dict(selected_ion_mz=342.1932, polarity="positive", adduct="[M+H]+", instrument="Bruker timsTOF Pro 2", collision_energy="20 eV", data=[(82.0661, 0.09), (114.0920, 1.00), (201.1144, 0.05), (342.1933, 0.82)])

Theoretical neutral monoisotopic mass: 341.1852
Possible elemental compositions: C18H23N5O2 (+2.2 ppm), C17H28ClN3O2 (-3.2 ppm), C13H21F2N9 (-8.4 ppm), C16H33Cl2NO2 (-8.5 ppm); 32 CHNOPSFCl formulas within 10 ppm
Deduce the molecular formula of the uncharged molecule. C18H23N5O2
Product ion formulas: 201.1144 C11H13N4+; 114.0920 C6H12NO+; 82.0661 C5H8N+
Enter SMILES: COC1CC(C(=O)N2CCn3c(nnc3-c3ccccc3)C2)N(C)C1
Compound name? (2S,4S)-4-methoxy-1-methyl-2-{3-phenyl-5H,6H,7H,8H-[1,2,4]triazolo[4,3-a]pyrazine-7-carbonyl}pyrrolidine
